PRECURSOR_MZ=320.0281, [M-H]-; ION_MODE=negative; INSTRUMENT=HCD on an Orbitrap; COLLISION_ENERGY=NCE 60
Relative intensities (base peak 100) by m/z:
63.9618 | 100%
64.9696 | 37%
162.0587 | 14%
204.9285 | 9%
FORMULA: C13H17Cl2NO2S
PRECURSOR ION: C13H16Cl2NO2S-
NAME: 4,5-dichloro-N-cyclohexyl-2-methylbenzenesulfonamide
SMILES: Clc1cc(S(=O)(=O)NC2CCCCC2)c(C)cc1Cl
